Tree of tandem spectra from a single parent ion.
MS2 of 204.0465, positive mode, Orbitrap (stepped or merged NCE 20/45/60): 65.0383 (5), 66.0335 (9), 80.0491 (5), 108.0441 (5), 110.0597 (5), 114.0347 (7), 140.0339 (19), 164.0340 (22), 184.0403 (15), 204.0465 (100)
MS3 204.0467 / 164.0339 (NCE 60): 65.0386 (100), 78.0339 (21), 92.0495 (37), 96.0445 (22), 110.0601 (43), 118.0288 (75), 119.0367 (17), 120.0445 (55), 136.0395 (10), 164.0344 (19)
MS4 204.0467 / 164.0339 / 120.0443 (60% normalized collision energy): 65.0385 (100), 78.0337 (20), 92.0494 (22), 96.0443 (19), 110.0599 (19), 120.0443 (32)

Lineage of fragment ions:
C8H8F2NO3+, minus F2H2 gives C8H6NO3+, minus CO2 gives C7H6NO+
1. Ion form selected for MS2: [M+H]+
2. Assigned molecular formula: C8H7F2NO3
3. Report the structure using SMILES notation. O=C(O)c1ccn(CC(F)F)c(=O)c1
